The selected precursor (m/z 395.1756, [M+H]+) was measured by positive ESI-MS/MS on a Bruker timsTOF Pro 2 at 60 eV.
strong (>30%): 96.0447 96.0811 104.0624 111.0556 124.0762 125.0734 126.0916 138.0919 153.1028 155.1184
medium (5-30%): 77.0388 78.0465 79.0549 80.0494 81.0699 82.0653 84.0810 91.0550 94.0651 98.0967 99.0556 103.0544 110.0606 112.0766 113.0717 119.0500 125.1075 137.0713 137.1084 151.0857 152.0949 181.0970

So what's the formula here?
C18H26N4O4S
Please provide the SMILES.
CNS(=O)(=O)Cc1ccc(CNC(=O)N2CCCC3C(=O)N(C)CC32)cc1
